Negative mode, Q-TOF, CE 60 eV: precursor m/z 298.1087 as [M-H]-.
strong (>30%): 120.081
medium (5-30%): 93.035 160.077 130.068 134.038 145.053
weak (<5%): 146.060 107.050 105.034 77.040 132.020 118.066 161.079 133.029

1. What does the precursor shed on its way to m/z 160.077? C7H6O3
2. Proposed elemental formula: C17H17NO4
3. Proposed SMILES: Cc1cc(C)c(C(=O)O)cc1NC(=O)Cc1ccc(O)cc1
